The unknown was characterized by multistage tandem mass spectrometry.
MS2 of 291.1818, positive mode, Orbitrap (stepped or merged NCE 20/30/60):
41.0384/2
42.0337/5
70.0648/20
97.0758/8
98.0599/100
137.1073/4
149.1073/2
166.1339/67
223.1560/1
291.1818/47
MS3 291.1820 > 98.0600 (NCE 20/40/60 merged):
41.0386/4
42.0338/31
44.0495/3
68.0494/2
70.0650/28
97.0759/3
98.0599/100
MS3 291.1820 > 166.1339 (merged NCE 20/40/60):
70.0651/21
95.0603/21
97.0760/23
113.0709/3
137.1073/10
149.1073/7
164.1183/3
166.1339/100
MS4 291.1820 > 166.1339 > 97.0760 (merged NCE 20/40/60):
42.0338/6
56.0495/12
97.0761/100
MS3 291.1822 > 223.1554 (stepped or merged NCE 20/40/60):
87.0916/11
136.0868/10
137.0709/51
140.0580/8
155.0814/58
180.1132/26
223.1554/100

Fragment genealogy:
C15H23N4O2+ -(C10H15N3O)-> C5H8NO+
C15H23N4O2+ -(C6H7NO2)-> C9H16N3+ -(C4H7N)-> C5H9N2+
C15H23N4O2+ -(C4H4O)-> C11H19N4O+
adduct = [M+H]+
formula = C15H22N4O2
smiles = C1(C(=O)N2CCCC(c3cc(C)[nH]n3)C2)CCC(=O)N1C
